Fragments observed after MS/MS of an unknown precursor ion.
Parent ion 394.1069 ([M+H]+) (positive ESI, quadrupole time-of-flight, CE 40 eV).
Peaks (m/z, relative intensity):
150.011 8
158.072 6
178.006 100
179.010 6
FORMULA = C20H16ClN5O2
GROUPS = amide; benzene ring; aryl chloride
SMILES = Cc1onc(-c2ccccc2Cl)c1C(=O)NCc1ncnn1-c1ccccc1
